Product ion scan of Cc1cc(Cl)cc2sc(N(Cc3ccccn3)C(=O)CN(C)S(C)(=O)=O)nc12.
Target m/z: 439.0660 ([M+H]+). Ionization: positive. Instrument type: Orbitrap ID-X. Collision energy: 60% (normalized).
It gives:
m/z,int
44.049,720
65.039,39
78.985,33
92.049,65
93.057,306
107.060,41
110.060,517
119.060,120
122.027,999
183.999,50
196.994,35
198.001,372
254.075,158
273.025,906
290.052,764
300.036,55
